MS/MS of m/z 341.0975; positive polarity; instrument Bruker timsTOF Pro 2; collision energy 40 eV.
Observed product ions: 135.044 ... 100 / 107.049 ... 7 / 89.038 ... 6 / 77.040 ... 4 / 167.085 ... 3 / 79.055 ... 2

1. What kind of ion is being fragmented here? [M+NH4]+
2. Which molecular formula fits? C15H14FNO4S
3. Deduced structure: Cc1cccc(F)c1S(=O)(=O)NCc1cccc(C(=O)O)c1
4. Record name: 3-[(2-fluoro-6-methylbenzenesulfonamido)methyl]benzoic acid
